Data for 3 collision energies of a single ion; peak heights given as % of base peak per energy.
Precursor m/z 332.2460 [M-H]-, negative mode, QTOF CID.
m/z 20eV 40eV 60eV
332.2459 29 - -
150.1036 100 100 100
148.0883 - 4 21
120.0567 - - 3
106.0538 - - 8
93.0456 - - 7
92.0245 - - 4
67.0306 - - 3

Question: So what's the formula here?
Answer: C18H31N5O
Question: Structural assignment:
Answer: CC1(C)CC(NC(=O)N2CCCCC2c2ncc[nH]2)CC(C)(C)N1
